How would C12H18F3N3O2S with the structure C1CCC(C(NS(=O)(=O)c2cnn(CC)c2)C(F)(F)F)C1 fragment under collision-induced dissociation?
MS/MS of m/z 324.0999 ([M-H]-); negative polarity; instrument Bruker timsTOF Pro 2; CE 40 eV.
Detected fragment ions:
68.997 67 CF3-
95.062 70
158.015 3
159.023 100 C5H7N2O2S-
226.065 3 C9H12N3O2S-
254.097 79 C11H16N3O2S-
CCS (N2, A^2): 168.2
